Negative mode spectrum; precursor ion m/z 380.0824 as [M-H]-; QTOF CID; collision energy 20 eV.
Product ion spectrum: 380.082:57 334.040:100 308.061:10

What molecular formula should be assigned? C18H15N5O3S
Annotate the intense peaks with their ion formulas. 334.040 C16H8N5O2S-, 308.061 C15H10N5OS-
SMILES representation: CCOC(=O)Nc1nc2ccc(NC(=O)c3ccnc4[nH]ccc34)cc2s1
Compound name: ethyl N-(6-{1H-pyrrolo[2,3-b]pyridine-4-amido}-1,3-benzothiazol-2-yl)carbamate
